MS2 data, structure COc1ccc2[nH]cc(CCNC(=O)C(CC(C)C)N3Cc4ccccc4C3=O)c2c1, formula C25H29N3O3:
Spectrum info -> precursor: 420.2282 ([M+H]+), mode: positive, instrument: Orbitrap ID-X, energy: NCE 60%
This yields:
146.0596|100 [C9H8NO+] 160.0754|36 [C10H10NO+] 202.1223|23 [C13H16NO+] 134.0594|7 [C8H8NO+] 174.0910|4 [C11H12NO+]
